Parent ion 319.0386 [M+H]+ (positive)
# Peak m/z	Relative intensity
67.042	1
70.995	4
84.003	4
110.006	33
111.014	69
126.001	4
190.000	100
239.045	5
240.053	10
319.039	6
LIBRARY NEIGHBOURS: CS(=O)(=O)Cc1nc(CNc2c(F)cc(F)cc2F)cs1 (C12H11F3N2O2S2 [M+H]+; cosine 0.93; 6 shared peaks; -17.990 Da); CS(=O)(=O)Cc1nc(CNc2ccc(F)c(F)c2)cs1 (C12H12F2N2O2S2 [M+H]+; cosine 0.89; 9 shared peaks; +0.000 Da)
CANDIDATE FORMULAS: C14H7F5O3 (-0.7 ppm), C12H12F2N2O2S2 (+1.6 ppm), C12H12FO7P (+2.7 ppm), C8H12F2N2O7S (-6.3 ppm), C8H15ClN2O7S (+7.8 ppm); 92 CHNOPSFCl formulas within 10 ppm
FORMULA: C12H12F2N2O2S2
PRECURSOR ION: C12H13F2N2O2S2+
SMILES: O=S(C)(=O)Cc1nc(CNc2c(F)cccc2F)cs1
INSTRUMENT: Bruker timsTOF Pro 2
COLLISION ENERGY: stepped 20/40/60 eV
CCS: 166.5
